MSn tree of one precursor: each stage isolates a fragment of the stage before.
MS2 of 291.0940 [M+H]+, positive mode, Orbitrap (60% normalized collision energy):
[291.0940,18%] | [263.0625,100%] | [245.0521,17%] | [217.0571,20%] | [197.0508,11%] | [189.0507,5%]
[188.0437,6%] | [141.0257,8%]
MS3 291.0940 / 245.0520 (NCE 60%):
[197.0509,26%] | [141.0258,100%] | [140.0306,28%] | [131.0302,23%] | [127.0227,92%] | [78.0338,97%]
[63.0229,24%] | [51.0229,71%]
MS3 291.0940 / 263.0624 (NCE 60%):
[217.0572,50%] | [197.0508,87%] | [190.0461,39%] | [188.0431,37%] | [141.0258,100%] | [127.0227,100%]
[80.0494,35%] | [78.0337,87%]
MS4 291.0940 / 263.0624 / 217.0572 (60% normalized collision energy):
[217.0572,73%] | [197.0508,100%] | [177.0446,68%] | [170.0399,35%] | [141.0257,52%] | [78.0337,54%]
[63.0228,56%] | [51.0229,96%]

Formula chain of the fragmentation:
C15H13F2N2O2+, minus C2H6O gives C13H7F2N2O+
C15H13F2N2O2+, minus C2H4 gives C13H9F2N2O2+, minus CH2O2 gives C12H7F2N2+
State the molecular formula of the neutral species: C15H12F2N2O2. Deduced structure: O=C(O)c1nn(-c2ccc(F)cc2F)c2c1C1CCC2C1.
